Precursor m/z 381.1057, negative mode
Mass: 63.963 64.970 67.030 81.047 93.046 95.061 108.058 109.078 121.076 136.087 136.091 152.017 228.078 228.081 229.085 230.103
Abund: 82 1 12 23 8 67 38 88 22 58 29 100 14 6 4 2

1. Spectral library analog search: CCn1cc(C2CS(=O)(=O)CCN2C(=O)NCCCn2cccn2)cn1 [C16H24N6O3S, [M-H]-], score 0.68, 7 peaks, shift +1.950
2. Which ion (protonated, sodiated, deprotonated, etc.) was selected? [M-H]-
3. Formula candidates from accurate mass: C16H22N4O3S2 (-0.9 ppm), C12H22ClF3N2O6 (+3.0 ppm), C15H18F4N2O5 (-5.8 ppm); 151 CHNOPSFCl formulas within 10 ppm
4. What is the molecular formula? C16H22N4O3S2
5. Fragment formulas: 152.017 C7H6NOS-, 136.087 C7H10N3-, 109.078 C6H9N2-, 95.061 C5H7N2-, 63.963 O2S-
6. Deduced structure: CCn1cc(C2CS(=O)(=O)CCN2C(=O)NCCc2ccsc2)cn1
7. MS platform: Bruker timsTOF Pro 2
8. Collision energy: 40 eV
9. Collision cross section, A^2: 187.0
